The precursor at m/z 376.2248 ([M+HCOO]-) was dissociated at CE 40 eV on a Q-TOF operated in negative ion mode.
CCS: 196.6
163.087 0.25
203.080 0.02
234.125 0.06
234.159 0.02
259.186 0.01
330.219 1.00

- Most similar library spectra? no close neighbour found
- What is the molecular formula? C19H29N3O2
- Annotate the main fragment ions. 330.219 C19H28N3O2-; 234.125 C12H16N3O2-; 163.087 C9H11N2O-
- What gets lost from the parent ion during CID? CH2O2 (formic acid from the adduct) to 330.219
- Suggested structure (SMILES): CCNC(=O)c1cccc(NC(=O)CN(C)C2CCC(C)CC2)c1
